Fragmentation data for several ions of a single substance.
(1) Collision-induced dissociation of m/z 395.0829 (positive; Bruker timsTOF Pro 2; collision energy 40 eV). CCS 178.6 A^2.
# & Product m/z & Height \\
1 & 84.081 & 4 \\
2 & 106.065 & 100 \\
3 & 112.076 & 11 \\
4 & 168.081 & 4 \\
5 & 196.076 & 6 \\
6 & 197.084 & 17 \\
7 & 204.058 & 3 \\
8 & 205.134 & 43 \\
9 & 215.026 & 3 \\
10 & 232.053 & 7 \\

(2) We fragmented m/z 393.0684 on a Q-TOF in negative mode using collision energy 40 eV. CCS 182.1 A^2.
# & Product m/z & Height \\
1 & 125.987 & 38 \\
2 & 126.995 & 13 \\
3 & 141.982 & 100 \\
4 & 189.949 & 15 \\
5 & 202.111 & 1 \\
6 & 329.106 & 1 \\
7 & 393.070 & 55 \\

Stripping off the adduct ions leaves 394.0756 from 395.0829 as [M+H]+; 394.0757 from 393.0684 as [M-H]-.
- Elemental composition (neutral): C18H19ClN2O4S
- Annotate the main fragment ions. from the [M-H]- precursor, 189.949 C6H3ClO3S-; 126.995 C6H4ClO-
- Deduced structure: O=C1CCCCN1Cc1cccc(NS(=O)(=O)c2cccc(Cl)c2O)c1
